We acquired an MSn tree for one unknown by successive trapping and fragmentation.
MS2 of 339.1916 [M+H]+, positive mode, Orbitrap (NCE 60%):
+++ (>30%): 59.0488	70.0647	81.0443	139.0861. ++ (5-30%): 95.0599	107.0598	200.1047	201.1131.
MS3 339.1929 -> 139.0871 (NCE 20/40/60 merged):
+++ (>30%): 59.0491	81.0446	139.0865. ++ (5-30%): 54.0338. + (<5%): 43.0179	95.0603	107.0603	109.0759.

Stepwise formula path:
C18H23N6O+ -(C11H12N4)-> C7H11N2O+
1. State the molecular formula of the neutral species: C18H22N6O
2. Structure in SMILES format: COCCn1cc(CNc2nc(-c3cccnc3)nc(C)c2C)cn1
